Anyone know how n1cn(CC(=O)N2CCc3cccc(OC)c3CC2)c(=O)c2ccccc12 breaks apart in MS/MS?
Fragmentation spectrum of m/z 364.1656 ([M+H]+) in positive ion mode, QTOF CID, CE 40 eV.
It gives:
dominant, above 30% of base peak at m/z 159.0554 [C9H7N2O+], 176.1071 [C11H14NO+].
intermediate, 5-30% at m/z 129.0448 [C8H5N2+], 144.0570, 147.0809 [C10H11O+], 149.0962 [C10H13O+], 161.0926, 178.1230 [C11H16NO+], 187.0506 [C10H7N2O2+], 189.0915 [C12H13O2+], 190.1229 [C12H16NO+], 218.1181 [C13H16NO2+].
Collision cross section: 184.9
